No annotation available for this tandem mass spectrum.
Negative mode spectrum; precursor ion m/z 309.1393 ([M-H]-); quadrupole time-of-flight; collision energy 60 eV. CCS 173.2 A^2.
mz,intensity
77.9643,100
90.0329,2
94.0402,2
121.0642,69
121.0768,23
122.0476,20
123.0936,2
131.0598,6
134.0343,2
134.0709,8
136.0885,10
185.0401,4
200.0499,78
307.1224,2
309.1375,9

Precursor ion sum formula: C14H21N4O2S-. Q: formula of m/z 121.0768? C7H9N2-. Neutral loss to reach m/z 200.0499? C7H11N. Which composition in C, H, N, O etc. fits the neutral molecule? C14H22N4O2S. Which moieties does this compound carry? secondary amine; sulfonamide; pyrrolidine; pyrazole. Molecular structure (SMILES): Cn1nc(C2CC2)cc1S(=O)(=O)NC12CCCC1NCC2.
